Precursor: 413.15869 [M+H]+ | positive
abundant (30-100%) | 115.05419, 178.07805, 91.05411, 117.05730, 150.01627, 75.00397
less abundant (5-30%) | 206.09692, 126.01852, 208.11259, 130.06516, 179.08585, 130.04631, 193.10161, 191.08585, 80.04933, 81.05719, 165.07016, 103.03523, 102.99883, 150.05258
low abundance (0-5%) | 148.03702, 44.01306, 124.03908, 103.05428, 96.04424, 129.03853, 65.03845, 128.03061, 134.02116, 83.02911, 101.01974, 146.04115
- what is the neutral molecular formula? C22H19F3N4O
- Fragment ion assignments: 208.11259 C15H14N+, 206.09692 C15H12N+, 193.10161 C15H13+, 191.08585 C15H11+, 179.08585 C14H11+, 130.06516 C9H8N+, 115.05419 C9H7+, 91.05411 C7H7+
- The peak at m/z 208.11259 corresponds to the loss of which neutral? C7H6F3N3O
- Connectivity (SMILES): O=C(c1nnn(C2CC2)c1C(F)(F)F)N1Cc2ccccc2C(c2ccccc2)C1
- Instrument: Orbitrap ID-X
- Which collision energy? 60% (normalized)
